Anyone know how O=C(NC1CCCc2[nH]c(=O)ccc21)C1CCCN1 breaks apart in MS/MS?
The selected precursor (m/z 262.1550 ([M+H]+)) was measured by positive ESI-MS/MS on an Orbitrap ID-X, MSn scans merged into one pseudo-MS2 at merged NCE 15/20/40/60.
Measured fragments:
51.0229 <7%> = C4H3+ / 70.0650 <63%> = C4H8N+ / 77.0385 <9%> / 80.0494 <9%> = C5H6N+ / 91.0541 <7%> / 93.0698 <7%> /
95.0491 <9%> = C6H7O+ / 103.0541 <16%> / 104.0494 <3%> = C7H6N+ / 105.0572 <7%> = C7H7N+ / 115.0863 <44%> = C5H11N2O+ / 120.0806 <21%> = C8H10N+ /
130.0650 <6%> = C9H8N+ / 133.0521 <7%> = C8H7NO+ / 148.0755 <100%> = C9H10NO+ / 262.1553 <4%> = C14H20N3O2+
